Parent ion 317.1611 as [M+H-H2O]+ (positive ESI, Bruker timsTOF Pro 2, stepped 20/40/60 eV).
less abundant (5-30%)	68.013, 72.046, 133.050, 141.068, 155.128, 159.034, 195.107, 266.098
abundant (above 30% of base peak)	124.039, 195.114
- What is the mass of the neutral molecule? 334.1641
- Precursor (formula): C16H21N4O3+
- Which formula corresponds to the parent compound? C16H22N4O4
- Which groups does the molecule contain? amide
- SMILES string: CCc1ocnc1C(=O)NCC(CC)NC(=O)c1ncoc1CC
